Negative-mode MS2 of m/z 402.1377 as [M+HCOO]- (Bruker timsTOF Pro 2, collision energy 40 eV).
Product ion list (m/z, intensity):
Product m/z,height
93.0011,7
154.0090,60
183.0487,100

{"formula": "C20H23NO3S", "smiles": "CCS(=O)(=O)c1cccc(CC(=O)NCc2ccc(C3CC3)cc2)c1", "name": "N-[(4-cyclopropylphenyl)methyl]-2-[3-(ethanesulfonyl)phenyl]acetamide"}
